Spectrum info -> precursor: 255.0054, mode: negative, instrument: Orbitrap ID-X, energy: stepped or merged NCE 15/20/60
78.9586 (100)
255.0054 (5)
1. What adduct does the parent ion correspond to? [M-H]-
2. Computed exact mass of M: 256.0137
3. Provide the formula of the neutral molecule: C10H9O6P
4. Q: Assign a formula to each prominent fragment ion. 78.9586 O3P-
5. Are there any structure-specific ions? 78.9586 = metaphosphate
6. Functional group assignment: phosphate, benzene ring
7. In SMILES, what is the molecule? Cc1cc(=O)oc2cc(OP(=O)(O)O)ccc12
8. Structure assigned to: 4-Methylumbelliferyl phosphate
